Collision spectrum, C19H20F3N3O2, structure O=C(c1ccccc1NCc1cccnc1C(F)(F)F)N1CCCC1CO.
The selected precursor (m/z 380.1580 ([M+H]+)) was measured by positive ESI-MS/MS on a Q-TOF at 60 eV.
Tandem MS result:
mass	rel. int.	label
110.0405	15	C6H5FN+
160.0376	10	C7H5F3N+
166.0655	13	C12H8N+
184.0562	31
191.0608	41	C13H7N2+
210.0593	22	C13H7FN2+
211.0670	100	C13H8FN2+
239.0619	43	C14H8FN2O+
Collision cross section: 181.3
